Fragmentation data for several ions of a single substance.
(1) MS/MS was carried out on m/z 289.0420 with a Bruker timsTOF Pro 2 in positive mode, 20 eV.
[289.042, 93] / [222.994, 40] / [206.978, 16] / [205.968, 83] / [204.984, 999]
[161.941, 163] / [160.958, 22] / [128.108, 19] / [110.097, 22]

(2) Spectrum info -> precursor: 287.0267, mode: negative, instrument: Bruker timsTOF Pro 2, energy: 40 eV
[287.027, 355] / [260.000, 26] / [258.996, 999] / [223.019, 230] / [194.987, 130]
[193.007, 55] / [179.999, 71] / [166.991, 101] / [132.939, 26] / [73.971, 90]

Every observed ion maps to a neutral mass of 288.0347 from 289.0420 as [M+H]+; 288.0340 from 287.0267 as [M-H]-.
FORMULA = C11H13ClN2O3S
FRAGMENTS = from the [M+H]+ precursor, 222.994 C6H8ClN2O3S+; 205.968 C6H5ClNO3S+; 204.984 C6H6ClN2O2S+; 161.941 C4HClNO2S+
SMILES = O=C(c1snc(O)c1Cl)N1CCOCC12CCC2
